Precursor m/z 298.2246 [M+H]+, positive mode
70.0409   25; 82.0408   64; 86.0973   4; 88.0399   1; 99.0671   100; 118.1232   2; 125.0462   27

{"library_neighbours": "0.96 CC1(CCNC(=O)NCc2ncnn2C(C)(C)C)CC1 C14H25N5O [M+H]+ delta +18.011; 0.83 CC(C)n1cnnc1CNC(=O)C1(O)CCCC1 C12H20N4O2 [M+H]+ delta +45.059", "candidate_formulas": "C11H28FN5O3 (-1.0 ppm), C14H27N5O2 (+2.9 ppm), C9H25F2N9 (-9.3 ppm); 4 CHNOPSFCl formulas within 10 ppm", "formula": "C14H27N5O2", "smiles": "COC(CNC(=O)NCc1ncnn1C(C)(C)C)C(C)C", "name": "1-[(1-tert-butyl-1H-1,2,4-triazol-5-yl)methyl]-3-(2-methoxy-3-methylbutyl)urea", "instrument": "Bruker timsTOF Pro 2", "collision_energy": "40 eV", "ccs": "172.8"}
